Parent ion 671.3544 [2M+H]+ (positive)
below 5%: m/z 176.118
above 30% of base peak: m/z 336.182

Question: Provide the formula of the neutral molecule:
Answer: C19H21N5O
Question: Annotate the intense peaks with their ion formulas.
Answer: 336.182 C19H22N5O+
Question: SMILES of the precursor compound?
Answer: Cc1ccc(-c2nnc(CN3CCc4c(ncn4C4CC4)C3)o2)cc1
Question: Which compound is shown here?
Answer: 2-({1-cyclopropyl-1H,4H,5H,6H,7H-imidazo[4,5-c]pyridin-5-yl}methyl)-5-(4-methylphenyl)-1,3,4-oxadiazole
Question: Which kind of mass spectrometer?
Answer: Bruker timsTOF Pro 2
Question: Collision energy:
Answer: 20 eV
Question: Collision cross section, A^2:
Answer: 246.9
